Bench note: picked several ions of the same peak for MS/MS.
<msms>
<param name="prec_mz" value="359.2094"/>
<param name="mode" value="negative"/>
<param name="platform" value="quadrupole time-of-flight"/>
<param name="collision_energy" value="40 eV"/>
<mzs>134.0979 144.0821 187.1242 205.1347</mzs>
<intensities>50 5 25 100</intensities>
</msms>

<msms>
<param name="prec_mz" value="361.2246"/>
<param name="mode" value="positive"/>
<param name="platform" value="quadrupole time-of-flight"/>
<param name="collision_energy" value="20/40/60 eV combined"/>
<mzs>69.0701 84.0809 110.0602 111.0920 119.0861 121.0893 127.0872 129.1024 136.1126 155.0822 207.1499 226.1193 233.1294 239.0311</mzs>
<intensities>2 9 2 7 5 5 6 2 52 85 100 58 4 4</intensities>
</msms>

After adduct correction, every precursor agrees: 360.2167 from 359.2094 as [M-H]-, 360.2173 from 361.2246 as [M+H]+.
Predicted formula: C19H28N4O3
MS2 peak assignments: from the [M+H]+ precursor, 226.1193 C10H16N3O3+; 207.1499 C12H19N2O+; 155.0822 C7H11N2O2+; 136.1126 C9H14N+; 84.0809 C5H10N+
In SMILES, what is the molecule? Cc1cc(C)c(NC(=O)CN(C)C(=O)NC2CCCCNC2=O)c(C)c1
